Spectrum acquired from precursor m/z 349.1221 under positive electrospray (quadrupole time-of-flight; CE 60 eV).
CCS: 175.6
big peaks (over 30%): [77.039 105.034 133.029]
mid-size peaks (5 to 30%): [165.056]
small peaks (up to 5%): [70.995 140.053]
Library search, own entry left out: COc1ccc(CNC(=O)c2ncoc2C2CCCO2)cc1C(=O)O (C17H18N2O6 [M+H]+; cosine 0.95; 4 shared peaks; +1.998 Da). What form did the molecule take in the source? [M+H]+. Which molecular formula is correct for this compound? C17H20N2O4S. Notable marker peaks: 105.034 = benzoyl; 77.039 = phenyl. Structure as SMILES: s1cc(CC(=O)NCc2ccc(OC)c(C(=O)O)c2)nc1C(C)C.
